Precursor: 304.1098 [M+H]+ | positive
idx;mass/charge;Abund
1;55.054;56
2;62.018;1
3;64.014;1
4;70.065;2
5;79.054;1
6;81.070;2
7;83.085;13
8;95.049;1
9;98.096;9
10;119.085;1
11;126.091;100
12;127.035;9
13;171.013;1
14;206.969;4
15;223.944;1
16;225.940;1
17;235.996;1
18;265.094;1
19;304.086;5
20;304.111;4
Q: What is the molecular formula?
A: C17H18ClNO2
Q: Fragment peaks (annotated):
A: 126.091 C7H12NO+, 98.096 C6H12N+, 83.085 C6H11+, 55.054 C4H7+
Q: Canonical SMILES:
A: c12ccccc1c(Cl)c(OC(=O)N1CCCCCC1)cc2
Q: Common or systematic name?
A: 1-chloro-2-naphthyl 1-azepanecarboxylate
Q: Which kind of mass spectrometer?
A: Orbitrap ID-X
Q: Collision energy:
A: merged NCE 20/30/60
